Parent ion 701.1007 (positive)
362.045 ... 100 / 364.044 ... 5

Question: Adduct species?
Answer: [2M+Na]+
Question: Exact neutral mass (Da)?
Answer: 339.0557
Question: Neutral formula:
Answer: C13H14ClN5O2S
Question: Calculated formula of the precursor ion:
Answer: C26H28Cl2N10NaO4S2+
Question: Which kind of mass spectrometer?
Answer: Bruker timsTOF Pro 2
Question: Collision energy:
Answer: 20 eV
Question: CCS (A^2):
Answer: 255.6
